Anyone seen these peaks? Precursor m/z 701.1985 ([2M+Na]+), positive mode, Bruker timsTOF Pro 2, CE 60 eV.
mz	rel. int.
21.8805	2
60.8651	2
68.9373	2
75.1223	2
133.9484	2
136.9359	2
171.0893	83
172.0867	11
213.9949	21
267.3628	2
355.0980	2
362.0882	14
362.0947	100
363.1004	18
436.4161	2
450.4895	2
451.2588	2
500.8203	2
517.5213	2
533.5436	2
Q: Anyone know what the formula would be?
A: C18H17N3O2S
Q: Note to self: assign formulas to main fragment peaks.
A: 172.0867 C10H10N3+; 171.0893 C9H12N2Na+
Q: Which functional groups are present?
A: amide; pyridine; thiophene
Q: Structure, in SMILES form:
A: O=C(Cc1coc(-c2cccs2)n1)N(Cc1ccccn1)C1CC1
Q: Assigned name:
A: N-cyclopropyl-N-[(pyridin-2-yl)methyl]-2-[2-(thiophen-2-yl)-1,3-oxazol-4-yl]acetamide
